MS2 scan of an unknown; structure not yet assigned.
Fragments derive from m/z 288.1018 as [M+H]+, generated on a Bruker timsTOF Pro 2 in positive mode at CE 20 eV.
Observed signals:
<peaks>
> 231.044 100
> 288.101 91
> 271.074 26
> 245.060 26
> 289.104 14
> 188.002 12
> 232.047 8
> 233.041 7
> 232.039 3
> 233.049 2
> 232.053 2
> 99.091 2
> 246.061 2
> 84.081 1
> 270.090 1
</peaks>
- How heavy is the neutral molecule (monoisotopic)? 287.0940
- Annotate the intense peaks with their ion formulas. 271.074 C11H15N2O4S+; 245.060 C9H13N2O4S+; 231.044 C8H11N2O4S+; 188.002 C6H6NO4S+
- Composition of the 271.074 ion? C11H15N2O4S+
- Formula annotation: C11H17N3O4S
- Which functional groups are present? amide, secondary amine, sulfonamide, piperazine, furan
- Report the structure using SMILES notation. c1cc(S(=O)(=O)NC)oc1C(=O)N1CCNC(C)C1
- Name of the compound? N-methyl-5-(3-methylpiperazine-1-carbonyl)furan-2-sulfonamide
